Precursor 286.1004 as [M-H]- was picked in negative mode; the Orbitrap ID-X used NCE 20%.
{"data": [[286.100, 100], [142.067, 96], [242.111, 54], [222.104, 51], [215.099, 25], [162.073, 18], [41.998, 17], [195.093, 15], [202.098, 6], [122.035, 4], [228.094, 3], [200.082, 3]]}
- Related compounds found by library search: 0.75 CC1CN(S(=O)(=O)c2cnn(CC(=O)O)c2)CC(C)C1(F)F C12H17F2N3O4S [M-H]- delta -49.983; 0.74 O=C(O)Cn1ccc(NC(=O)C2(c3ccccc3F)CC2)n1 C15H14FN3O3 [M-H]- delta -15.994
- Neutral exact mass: 287.1081
- Formula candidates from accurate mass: C12H15F2N3O3 (-1.6 ppm), C15H14FN3O2 (+2.3 ppm), C14H19ClFNO2 (-4.0 ppm), C12H18ClF4N (+4.5 ppm); 15 CHNOPSFCl formulas within 5 ppm
- Formula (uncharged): C12H15F2N3O3
- Which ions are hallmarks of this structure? 41.998 = cyanate
- SMILES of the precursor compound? n1cc(NC(=O)C2CCC(F)(F)CC2)cn1CC(=O)O
